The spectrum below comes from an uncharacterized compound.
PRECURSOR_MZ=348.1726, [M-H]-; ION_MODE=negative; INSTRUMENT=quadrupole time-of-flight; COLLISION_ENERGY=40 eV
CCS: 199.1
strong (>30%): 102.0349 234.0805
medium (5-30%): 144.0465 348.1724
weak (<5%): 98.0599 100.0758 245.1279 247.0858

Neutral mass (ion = [M-H]-): 348.1726 + 1.0073 = 349.1799 Da.
Against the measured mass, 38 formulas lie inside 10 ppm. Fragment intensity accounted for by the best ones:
C19H28NO3P -2.3 ppm, 97%
C21H23N3O2 +2.4 ppm, 99%
C16H24ClN7 +4.9 ppm, 99%
C14H20FN9O +6.9 ppm, 100%
Tie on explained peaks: C21H23N3O2 vs C14H20FN9O. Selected C21H23N3O2 at +2.4 ppm, RDBE 12.
Taking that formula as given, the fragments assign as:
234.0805 C15H10N2O-, loss of C6H12NO
144.0465 C9H6NO-, loss of C12H16N2O
102.0349 C7H4N-, loss of C14H18N2O2
100.0758 C5H10NO-, loss of C16H12N2O
What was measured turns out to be c1cc(NC(=O)c2ccc(C#N)cc2)ccc1CCN1CCC(O)CC1, i.e. C21H23N3O2.
